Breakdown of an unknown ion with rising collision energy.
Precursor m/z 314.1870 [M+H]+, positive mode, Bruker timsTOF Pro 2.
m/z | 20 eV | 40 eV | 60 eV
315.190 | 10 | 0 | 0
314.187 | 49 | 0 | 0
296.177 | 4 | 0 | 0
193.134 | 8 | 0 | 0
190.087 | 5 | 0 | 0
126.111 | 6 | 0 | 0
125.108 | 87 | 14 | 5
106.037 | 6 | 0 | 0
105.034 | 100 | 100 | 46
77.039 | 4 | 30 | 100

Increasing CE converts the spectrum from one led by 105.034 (C7H5O+) to one led by 77.039 (C6H5+).
Fragments: 125.108 C7H13N2+; 105.034 C7H5O+; 77.039 C6H5+
Formula: C18H23N3O2
Smiles: O=C(NCCCc1nc(C2CCCCC2)no1)c1ccccc1
Name: N-[3-(3-cyclohexyl-1,2,4-oxadiazol-5-yl)propyl]benzamide
